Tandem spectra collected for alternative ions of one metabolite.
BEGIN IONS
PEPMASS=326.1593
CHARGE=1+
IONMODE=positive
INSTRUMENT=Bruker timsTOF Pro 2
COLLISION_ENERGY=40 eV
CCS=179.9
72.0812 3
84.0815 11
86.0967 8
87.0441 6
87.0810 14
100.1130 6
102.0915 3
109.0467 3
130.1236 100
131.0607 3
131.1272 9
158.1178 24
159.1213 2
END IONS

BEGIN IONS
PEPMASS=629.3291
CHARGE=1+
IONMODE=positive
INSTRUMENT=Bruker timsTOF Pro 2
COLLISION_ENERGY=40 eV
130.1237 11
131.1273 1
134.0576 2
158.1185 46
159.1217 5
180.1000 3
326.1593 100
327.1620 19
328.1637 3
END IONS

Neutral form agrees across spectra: 303.1701 from 326.1593 as [M+Na]+; 303.1699 from 629.3291 as [2M+Na]+.
Anyone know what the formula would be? C15H21N5O2. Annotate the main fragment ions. from the [M+Na]+ precursor, 158.1178 C8H16NO2+; 130.1236 C7H16NO+; 87.0810 C5H11O+; 86.0967 C5H12N+; 84.0815 C5H10N+. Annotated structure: CCOC(=O)C(C)(C)N(C)Cc1nnnn1-c1ccccc1.
